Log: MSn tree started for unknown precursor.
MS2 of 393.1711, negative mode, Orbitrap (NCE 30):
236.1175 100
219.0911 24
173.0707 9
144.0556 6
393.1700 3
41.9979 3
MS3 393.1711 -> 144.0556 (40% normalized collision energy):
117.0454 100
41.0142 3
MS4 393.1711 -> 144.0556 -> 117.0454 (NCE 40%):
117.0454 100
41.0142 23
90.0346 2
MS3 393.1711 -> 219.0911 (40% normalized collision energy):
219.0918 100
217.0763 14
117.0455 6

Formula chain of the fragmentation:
C25H21N4O- -(C17H15NO)-> C8H6N3- -(CHN)-> C7H5N2-
C25H21N4O- -(C10H10N2O)-> C15H11N2-
{"adduct": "[M-H]-", "formula": "C25H22N4O", "smiles": "O=C(Cn1ccc2ccccc21)NC(Cc1ccccc1)c1nc2ccccc2[nH]1"}
